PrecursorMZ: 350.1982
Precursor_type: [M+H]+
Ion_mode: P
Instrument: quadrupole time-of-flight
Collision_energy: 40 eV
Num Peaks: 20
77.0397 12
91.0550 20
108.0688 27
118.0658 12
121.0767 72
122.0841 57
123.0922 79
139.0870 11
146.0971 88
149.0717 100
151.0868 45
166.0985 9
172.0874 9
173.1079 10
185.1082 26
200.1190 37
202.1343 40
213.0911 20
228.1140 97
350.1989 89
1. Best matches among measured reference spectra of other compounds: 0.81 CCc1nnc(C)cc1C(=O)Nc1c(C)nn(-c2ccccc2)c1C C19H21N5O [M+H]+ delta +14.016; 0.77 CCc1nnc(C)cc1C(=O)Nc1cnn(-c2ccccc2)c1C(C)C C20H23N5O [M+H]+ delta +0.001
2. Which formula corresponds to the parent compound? C20H23N5O
3. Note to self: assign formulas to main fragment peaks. 228.1140 C13H14N3O+; 202.1343 C12H16N3+; 200.1190 C12H14N3+; 151.0868 C8H11N2O+; 149.0717 C8H9N2O+; 123.0922 C7H11N2+; 122.0841 C7H10N2+; 121.0767 C7H9N2+
4. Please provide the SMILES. CCc1nnc(C)cc1C(=O)Nc1cnn(-c2ccccc2C)c1CC
5. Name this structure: 3-ethyl-N-[5-ethyl-1-(2-methylphenyl)-1H-pyrazol-4-yl]-6-methylpyridazine-4-carboxamide
